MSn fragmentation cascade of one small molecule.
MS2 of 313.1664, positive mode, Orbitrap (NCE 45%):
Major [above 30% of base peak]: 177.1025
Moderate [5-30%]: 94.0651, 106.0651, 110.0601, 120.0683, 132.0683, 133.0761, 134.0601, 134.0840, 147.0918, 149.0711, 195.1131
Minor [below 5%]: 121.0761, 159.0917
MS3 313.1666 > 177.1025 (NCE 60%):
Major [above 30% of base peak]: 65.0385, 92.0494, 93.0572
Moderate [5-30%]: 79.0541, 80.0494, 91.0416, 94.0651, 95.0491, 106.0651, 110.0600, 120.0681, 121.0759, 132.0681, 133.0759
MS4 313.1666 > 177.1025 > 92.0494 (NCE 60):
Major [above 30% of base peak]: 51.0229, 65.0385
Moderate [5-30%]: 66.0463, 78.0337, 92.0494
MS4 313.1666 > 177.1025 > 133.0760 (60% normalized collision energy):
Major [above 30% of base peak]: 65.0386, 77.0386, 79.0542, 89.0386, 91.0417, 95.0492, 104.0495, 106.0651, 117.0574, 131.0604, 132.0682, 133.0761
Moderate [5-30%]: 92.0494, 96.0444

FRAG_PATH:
C17H21N4O2+ -(C7H8N2O)-> C10H13N2O+ -(C4H7NO)-> C6H6N+
C17H21N4O2+ -(C7H8N2O)-> C10H13N2O+ -(C2H4O)-> C8H9N2+
{"adduct": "[M+H]+", "formula": "C17H20N4O2", "smiles": "Cc1cccc(C(=O)NCc2cccc(N3CCOCC3)n2)n1"}
